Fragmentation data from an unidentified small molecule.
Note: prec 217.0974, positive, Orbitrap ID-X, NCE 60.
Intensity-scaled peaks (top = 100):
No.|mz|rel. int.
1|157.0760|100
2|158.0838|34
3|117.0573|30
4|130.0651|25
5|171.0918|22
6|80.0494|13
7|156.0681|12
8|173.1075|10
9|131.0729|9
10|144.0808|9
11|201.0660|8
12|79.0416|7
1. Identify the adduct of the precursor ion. [M+H]+
2. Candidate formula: C12H12N2O2
3. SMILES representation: Cc1cc(C(=O)O)c(C)n1-c1cccnc1
